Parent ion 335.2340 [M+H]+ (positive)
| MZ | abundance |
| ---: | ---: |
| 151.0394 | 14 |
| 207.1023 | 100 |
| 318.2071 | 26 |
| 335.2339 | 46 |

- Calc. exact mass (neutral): 334.2256
- Elemental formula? C19H30N2O3
- What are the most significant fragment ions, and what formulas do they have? 318.2071 C19H28NO3+, 207.1023 C12H15O3+, 151.0394 C8H7O3+
- What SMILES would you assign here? COc1cc(C(=O)N2CCCC(C(C)N)C2)ccc1OCC(C)C
- Instrument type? Bruker timsTOF Pro 2
- CE: 20 eV
- CCS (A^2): 192.4
